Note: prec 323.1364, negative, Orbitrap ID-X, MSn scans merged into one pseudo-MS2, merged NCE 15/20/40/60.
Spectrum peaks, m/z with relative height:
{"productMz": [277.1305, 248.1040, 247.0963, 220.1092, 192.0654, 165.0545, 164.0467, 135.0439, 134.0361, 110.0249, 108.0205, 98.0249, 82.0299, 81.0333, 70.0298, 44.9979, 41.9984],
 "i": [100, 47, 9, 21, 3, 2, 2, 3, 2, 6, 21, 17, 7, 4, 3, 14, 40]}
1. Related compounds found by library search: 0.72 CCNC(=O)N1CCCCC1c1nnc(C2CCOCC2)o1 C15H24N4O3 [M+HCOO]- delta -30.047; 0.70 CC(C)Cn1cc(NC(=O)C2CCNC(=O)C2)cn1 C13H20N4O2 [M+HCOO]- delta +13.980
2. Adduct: [M+HCOO]-
3. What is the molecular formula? C13H18N4O3
4. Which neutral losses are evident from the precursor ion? CH2O2 (formic acid from the adduct) to 277.1305
5. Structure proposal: O=C1CC(C(=O)Nc2cnn(CC3CCCO3)c2)CN1
